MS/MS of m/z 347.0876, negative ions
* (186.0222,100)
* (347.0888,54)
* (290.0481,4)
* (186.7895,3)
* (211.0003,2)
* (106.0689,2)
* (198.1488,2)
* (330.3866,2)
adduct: [M-H]-
candidate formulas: C10H23ClFN4O2PS (-0.9 ppm), C17H17FN2O3S (+1.4 ppm), C15H19F3N2S2 (+2.0 ppm), C12H24Cl2FN2O2P (+3.5 ppm), C9H18F2N4O6S (+9.7 ppm); 109 CHNOPSFCl formulas within 10 ppm
formula: C17H17FN2O3S
fragments: 186.0222 C7H8NO3S-
smiles: COc1ccccc1S(=O)(=O)NCCc1c[nH]c2ccc(F)cc12
instrument: Bruker timsTOF Pro 2
collision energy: 20 eV
ccs: 190.5
